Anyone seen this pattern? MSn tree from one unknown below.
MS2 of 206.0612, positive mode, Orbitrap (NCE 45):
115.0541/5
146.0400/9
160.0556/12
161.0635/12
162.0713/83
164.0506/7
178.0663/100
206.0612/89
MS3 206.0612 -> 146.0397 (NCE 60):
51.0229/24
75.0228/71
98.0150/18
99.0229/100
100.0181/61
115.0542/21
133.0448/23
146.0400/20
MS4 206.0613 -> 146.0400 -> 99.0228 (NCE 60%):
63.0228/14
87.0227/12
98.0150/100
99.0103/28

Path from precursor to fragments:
C11H9FNO2+ -(C2H4O2)-> C9H5FN+ -(CH2FN)-> C8H3+
Adduct	[M+H]+
Formula	C11H8FNO2
Smiles	Cc1cc(C(=O)O)c2ccc(F)cc2n1
